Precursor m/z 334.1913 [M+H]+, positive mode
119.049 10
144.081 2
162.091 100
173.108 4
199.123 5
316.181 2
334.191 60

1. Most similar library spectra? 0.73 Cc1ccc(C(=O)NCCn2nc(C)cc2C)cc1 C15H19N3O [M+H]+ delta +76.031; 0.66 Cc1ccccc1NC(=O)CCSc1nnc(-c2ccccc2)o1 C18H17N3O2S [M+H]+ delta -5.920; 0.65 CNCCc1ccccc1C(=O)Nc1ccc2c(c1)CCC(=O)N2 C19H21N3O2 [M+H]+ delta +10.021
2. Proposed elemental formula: C21H23N3O
3. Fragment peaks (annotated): 199.123 C13H15N2+, 173.108 C11H13N2+, 162.091 C10H12NO+, 119.049 C8H7O+
4. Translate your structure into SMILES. Cc1ccccc1C(=O)NCCn1nc(C)c(-c2ccccc2)c1C
5. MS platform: Orbitrap ID-X
6. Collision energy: NCE 20
